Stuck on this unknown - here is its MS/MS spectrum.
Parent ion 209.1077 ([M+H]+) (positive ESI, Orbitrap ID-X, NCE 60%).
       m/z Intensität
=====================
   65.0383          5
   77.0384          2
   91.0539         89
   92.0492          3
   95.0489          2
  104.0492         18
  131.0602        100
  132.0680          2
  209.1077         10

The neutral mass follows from [M+H]+ as 209.1077 - 1.0073 = 208.1004 Da.
For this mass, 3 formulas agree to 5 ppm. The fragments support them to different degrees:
C14H12N2 +1.8 ppm, 99%
C11H13FN2O -3.7 ppm, 100%
C6H16N4O2S +4.9 ppm, 0%
Tie-break: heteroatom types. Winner C14H12N2 (+1.8 ppm, RDBE 10); runner-up C11H13FN2O needs more element kinds.
The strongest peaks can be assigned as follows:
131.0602 C8H7N2+, loss of benzene (C6H6)
91.0539 C7H7+, loss of C7H6N2; benzyl/tropylium
Cleavage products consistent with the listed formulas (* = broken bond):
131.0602 *Cc1nc2ccccc2[nH]1
91.0539 *Cc1ccccc1
Identification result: Bendazol (C14H12N2) with SMILES c1ccc(Cc2nc3ccccc3[nH]2)cc1.
Class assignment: Organoheterocyclic compounds > Benzimidazoles
